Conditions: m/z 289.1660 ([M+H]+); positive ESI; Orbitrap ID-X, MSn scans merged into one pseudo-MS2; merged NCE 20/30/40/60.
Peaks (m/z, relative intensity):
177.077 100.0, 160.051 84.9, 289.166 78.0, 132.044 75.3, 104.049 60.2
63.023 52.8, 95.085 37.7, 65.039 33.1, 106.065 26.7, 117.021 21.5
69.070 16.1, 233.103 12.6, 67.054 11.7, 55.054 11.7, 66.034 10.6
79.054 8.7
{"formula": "C15H20N4O2", "smiles": "Cn1nnc2cc(C(=O)NC3CCOC(C)(C)C3)ccc21"}
